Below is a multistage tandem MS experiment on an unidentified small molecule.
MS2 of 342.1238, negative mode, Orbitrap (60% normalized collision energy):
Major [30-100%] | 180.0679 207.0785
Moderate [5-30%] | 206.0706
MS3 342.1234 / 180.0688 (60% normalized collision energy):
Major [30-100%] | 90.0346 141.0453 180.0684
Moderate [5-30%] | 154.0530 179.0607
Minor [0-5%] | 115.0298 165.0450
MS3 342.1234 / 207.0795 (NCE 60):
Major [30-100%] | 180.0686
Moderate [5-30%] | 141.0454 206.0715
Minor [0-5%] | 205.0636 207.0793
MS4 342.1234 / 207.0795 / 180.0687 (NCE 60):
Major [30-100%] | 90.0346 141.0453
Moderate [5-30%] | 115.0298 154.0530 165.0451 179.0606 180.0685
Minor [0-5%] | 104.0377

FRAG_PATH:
C21H16N3O2-, minus C8H7O2 gives C13H9N3-, minus CHN gives C12H8N2-
Ion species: [M-H]-. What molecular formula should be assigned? C21H17N3O2. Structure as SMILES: c1ccc2nc(-c3cccc(NCc4ccc5c(c4)OCO5)c3)[nH]c2c1.
